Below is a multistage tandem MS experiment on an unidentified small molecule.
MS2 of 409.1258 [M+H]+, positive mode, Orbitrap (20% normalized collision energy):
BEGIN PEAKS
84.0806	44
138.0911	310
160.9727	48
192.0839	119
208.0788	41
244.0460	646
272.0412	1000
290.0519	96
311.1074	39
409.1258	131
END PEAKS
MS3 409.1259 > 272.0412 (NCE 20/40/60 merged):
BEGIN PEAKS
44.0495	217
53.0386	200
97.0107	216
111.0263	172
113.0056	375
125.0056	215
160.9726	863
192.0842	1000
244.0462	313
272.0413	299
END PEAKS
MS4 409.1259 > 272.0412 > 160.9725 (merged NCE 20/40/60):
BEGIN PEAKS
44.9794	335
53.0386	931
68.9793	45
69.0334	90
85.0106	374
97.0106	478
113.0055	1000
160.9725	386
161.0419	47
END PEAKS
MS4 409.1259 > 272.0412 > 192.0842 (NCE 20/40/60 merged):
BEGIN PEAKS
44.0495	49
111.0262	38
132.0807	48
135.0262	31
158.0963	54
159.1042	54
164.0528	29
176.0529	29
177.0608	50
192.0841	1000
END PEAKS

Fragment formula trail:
C19H25N2O4S2+ -(C8H11NO)-> C11H14NO3S2+ -(C6H9NO)-> C5H5O2S2+
1. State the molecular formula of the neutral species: C19H24N2O4S2
2. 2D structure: COc1ccc(NC(=O)C2CCCN(S(=O)(=O)c3ccc(C)s3)C2)cc1C
